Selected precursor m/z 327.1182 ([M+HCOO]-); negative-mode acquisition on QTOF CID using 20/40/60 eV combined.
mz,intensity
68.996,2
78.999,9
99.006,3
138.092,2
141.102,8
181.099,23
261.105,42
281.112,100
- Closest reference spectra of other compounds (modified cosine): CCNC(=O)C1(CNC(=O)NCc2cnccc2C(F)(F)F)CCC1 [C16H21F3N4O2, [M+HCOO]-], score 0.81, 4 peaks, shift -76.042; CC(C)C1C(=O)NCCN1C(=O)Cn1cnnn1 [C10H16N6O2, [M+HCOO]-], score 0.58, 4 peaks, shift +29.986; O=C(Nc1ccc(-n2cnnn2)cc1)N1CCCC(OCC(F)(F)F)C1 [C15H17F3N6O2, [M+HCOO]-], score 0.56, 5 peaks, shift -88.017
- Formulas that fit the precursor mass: C8H19ClN6O3 (-2.5 ppm), C11H17F3N2O3 (+3.1 ppm), C9H14N8O3 (+3.9 ppm); 23 CHNOPSFCl formulas within 10 ppm
- Neutral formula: C11H17F3N2O3
- What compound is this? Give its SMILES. NC(=O)CN(C(=O)COCC(F)(F)F)C1CCCC1
